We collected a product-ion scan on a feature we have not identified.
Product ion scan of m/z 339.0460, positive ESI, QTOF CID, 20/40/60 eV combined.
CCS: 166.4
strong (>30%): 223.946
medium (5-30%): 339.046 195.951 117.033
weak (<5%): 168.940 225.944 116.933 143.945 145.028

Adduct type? [M+H]+. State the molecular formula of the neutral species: C13H15BrN4O2. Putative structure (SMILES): CCOC1CCN(C(=O)c2cnn3cc(Br)cnc23)C1.
